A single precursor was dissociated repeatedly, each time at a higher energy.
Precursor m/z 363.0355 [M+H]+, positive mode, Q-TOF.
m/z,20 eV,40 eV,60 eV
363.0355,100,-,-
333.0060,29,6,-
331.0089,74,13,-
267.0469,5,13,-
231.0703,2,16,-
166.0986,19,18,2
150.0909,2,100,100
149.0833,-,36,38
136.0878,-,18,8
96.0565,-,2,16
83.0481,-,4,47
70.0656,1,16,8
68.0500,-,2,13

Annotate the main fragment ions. 331.0089 C11H12ClN4O2S2+; 166.0986 C8H12N3O+; 96.0565 C4H6N3+; 70.0656 C4H8N+; 68.0500 C4H6N+
What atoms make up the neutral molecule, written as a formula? C12H15ClN4O3S2
Which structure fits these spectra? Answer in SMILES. COCc1nc2n(n1)CCCC2NS(=O)(=O)c1ccc(Cl)s1
Proper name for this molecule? 5-chloro-N-[2-(methoxymethyl)-5H,6H,7H,8H-[1,2,4]triazolo[1,5-a]pyridin-8-yl]thiophene-2-sulfonamide
